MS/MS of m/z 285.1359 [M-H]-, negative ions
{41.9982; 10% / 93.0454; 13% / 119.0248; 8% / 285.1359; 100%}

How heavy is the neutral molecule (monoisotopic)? 286.1430. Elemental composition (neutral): C15H18N4O2. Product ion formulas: 119.0248 C6H3N2O-; 93.0454 C5H5N2-; 41.9982 CNO-. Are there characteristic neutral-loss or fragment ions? 41.9982 = cyanate. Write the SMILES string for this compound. Cn1cc(C(=O)Nc2ccncc2)c(C2CCOCC2)n1. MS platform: Orbitrap ID-X. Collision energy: NCE 20/45/60 merged.
